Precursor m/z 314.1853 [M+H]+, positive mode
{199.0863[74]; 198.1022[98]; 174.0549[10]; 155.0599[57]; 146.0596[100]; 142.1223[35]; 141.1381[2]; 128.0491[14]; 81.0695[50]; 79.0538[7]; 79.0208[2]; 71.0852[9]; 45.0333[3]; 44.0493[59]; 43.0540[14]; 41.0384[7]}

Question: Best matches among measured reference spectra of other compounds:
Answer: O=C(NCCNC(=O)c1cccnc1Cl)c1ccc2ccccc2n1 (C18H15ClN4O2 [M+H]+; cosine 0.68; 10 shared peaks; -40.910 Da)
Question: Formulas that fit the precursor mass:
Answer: C15H27ClF3N (-1.2 ppm), C8H21F2N9O2 (-1.9 ppm), C18H23N3O2 (-3.2 ppm), C9H25FN7O2P (-3.6 ppm); 13 CHNOPSFCl formulas within 5 ppm
Question: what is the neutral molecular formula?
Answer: C18H23N3O2
Question: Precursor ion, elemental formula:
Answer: C18H24N3O2+
Question: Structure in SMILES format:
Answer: C(=O)(CCC(C)C)NCCNC(=O)c1ccc2ccccc2n1
Question: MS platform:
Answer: Orbitrap ID-X
Question: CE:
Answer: NCE 60%
